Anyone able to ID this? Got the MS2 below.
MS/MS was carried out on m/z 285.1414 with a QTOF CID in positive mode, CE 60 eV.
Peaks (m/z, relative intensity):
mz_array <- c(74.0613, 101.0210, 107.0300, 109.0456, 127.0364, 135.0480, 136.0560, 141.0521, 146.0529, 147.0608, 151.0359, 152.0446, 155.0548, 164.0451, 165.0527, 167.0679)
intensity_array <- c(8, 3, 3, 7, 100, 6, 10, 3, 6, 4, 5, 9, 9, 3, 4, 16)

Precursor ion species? [M+H]+
From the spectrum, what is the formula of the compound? C14H18F2N2O2
Functional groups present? amide, methoxy, primary amine, benzene ring, aryl fluoride
Enter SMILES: COCC(N)C(=O)N1CCc2c(F)cc(F)cc2C1C
